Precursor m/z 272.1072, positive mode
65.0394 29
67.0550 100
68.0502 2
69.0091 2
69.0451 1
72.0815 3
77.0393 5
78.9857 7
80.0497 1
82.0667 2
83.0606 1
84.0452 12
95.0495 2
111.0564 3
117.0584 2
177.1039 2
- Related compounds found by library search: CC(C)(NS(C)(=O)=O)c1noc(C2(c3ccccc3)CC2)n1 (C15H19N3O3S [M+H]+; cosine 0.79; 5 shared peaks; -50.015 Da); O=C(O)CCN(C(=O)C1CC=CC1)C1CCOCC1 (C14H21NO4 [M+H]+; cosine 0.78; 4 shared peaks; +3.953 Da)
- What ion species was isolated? [M+H]+
- What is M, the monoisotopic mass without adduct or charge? 271.0991
- Predicted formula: C11H17N3O3S
- State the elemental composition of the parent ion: C11H18N3O3S+
- Top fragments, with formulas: 78.9857 CH3O2S+; 67.0550 C5H7+; 65.0394 C5H5+
- Enter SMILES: C1(c2nc(C(C)(C)NS(C)(=O)=O)no2)CC=CC1
- Instrument: Bruker timsTOF Pro 2
- Energy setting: 60 eV
- Collision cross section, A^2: 157.3
